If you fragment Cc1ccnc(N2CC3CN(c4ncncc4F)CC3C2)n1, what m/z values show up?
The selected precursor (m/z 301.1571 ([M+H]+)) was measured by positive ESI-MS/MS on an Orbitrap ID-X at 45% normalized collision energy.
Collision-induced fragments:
+++, above 30% of base peak	160.0868 [C9H10N3+] 136.0868 [C7H10N3+] 301.1573 [C15H18FN6+] 44.0495 [C2H6N+] 99.0351 [C4H4FN2+]
++, 5-30%	122.0711 [C6H8N3+] 174.1026 [C10H12N3+] 188.1181 [C11H14N3+]
